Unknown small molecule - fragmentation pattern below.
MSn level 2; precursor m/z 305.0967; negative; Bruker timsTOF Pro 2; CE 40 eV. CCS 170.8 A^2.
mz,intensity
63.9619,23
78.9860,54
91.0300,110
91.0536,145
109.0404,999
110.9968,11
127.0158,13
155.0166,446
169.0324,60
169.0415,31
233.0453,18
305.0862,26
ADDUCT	[M-H]-
NEUTRAL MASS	306.1038
PRECURSOR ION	C15H17N2O3S-
FRAGMENTS	155.0166 C7H7O2S-, 109.0404 C5H5N2O-, 91.0536 C7H7-
FORMULA	C15H18N2O3S
RDBE	8
GROUPS	amide; benzene ring
SMILES	Cc1ccc(S(=O)(=O)CC(C)NC(=O)c2ccc[nH]2)cc1
